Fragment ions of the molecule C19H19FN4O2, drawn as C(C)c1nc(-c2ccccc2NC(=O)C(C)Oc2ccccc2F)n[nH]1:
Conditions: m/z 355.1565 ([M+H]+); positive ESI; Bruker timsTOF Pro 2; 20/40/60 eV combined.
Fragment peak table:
215.1301 | 999 / 355.1569 | 783 / 189.1142 | 771 / 139.0560 | 457 / 188.1065 | 329 / 225.1144 | 201 / 91.0546 | 149 / 109.0453 | 133 / 95.0294 | 110 / 111.0610 | 88 / 197.0830 | 53 / 243.1250 | 47 / 187.0987 | 42 / 244.1319 | 37 / 130.0659 | 35 / 131.0693 | 35 / 160.0880 | 33 / 119.0496 | 32 / 143.0610 | 30 / 145.0744 | 28
